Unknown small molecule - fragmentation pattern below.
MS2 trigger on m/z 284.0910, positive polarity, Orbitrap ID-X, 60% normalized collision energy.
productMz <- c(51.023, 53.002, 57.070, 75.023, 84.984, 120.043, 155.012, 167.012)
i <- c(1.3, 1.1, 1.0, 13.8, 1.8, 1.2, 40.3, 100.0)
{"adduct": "[M+H]+", "formula": "C11H14ClN5O2", "rdbe": "7", "smiles": "CC(C)(C)OC(=O)NCc1nnc2ccc(Cl)nn12"}
